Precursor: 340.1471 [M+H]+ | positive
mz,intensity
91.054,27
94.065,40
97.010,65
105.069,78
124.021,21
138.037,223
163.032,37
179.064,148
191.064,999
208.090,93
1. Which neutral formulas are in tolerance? C17H23FNO3P (-0.4 ppm), C19H21N3OS (-2.1 ppm), C21H22ClNO (+2.5 ppm), C12H18FN9S (+2.5 ppm); 27 CHNOPSFCl formulas within 5 ppm
2. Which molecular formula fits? C19H21N3OS
3. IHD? 11
4. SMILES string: c1csc(-c2cn(C)c(CCNC(=O)CCc3ccccc3)n2)c1
5. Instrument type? Orbitrap ID-X
6. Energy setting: 60% (normalized)
